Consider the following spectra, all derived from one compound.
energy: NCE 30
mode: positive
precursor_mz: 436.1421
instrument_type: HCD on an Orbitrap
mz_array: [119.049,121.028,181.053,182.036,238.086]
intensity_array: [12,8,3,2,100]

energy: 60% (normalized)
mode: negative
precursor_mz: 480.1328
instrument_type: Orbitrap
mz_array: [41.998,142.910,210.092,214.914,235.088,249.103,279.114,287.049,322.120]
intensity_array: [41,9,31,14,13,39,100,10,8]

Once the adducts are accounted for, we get 435.1348 from 436.1421 as [M+H]+, 435.1346 from 480.1328 as [M+HCOO]-.
formula: C24H22ClN3O3
fragments: from the [M+H]+ precursor, 238.086 C15H12NO2+, 119.049 C8H7O+
smiles: Cc1ccc(C(=O)Nc2ccc(C(=O)NCCNC(=O)c3ccccc3Cl)cc2)cc1
